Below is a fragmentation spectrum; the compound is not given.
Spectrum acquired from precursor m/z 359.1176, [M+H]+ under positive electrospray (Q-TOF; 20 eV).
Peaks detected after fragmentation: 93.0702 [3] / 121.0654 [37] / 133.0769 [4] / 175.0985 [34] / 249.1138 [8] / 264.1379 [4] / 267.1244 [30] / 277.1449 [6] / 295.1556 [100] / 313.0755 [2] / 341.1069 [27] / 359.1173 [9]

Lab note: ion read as [M+H]+, so M = 359.1176 - 1.0073 = 358.1103 Da.
10 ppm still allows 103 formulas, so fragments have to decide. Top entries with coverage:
C17H18N4O3S +1.0 ppm, 100%
C14H19FN4O4S -2.2 ppm, 100%
C15H23N2O4PS -3.6 ppm, 100%
Parsimony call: C17H18N4O3S (+1.0 ppm, RDBE 11) beats C14H19FN4O4S, which covers the fragments equally but needs more heteroatom kinds.
Fragment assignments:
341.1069 C17H17N4O2S+, loss of water (H2O)
175.0985 C9H11N4+, loss of C8H8O3S
121.0654 C8H9O+, loss of C9H10N4O2S
The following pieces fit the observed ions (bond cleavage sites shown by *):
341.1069 *Cc1ccc(CS(=O)(=O)c2nnc(-c3ccccn3)n2CC)cc1
175.0985 *c1nnc(-c2ccccn2)n1CC
121.0654 *Cc1ccc(CO)cc1
ID: CCn1c(-c2ccccn2)nnc1S(=O)(=O)Cc1ccc(CO)cc1  FORMULA: C17H18N4O3S
